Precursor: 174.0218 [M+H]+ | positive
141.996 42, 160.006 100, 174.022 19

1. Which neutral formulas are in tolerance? C4H9F2NS2 (+0.4 ppm), C6H7NO3S (-0.8 ppm), C4HF2N5O (-2.3 ppm)
2. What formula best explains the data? C6H7NO3S
3. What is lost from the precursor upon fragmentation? CH4O (methanol) to 141.996
4. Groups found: carboxylic acid, methoxy, thiazole
5. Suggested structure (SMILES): C(OC)c1ncc(C(=O)O)s1
6. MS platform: Orbitrap ID-X
7. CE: 15% (normalized)
